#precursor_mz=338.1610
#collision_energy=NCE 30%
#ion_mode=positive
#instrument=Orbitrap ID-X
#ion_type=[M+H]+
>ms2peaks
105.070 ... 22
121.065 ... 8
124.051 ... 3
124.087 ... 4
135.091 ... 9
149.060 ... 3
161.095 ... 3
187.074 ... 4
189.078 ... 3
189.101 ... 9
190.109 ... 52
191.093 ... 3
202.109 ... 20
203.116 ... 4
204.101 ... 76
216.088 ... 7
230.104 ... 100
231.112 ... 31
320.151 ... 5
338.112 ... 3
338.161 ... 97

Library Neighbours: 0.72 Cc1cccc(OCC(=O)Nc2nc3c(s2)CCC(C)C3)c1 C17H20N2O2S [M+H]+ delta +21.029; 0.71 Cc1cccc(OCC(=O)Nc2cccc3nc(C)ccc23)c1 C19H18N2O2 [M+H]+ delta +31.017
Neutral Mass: 337.1539
Candidate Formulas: C10H20F5N5O2 (0.0 ppm), C18H19N5O2 (-0.4 ppm), C15H23ClF3N3 (+1.4 ppm), C13H20ClN9 (+2.1 ppm), C15H20FN5O3 (-3.8 ppm); 18 CHNOPSFCl formulas within 5 ppm
Formula: C18H19N5O2
Groups: amide; benzene ring; pyrazole; pyrimidine
Smiles: Cc1cc(C)n(-c2cc(NC(=O)COc3ccccc3C)ncn2)n1
